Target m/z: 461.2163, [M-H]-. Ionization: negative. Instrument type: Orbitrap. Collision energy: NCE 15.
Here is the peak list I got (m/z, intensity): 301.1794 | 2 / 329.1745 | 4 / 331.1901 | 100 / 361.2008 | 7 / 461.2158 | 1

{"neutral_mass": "462.2254", "precursor_ion": "C25H33O8-", "fragments": "361.2008 C21H29O5-; 331.1901 C20H27O4-; 329.1745 C20H25O4-", "formula": "C25H34O8", "rdbe": "9", "class": "Pregnane steroids", "groups": "carboxylic acid, ester, ketone, alcohol, steroid-type tetracycle", "smiles": "CC12CCC(=O)C=C1CCC1C2C(O)CC2(C)C1CCC2(O)C(=O)COC(=O)CCC(=O)O", "name": "hydrocortisone hemisuccinate"}
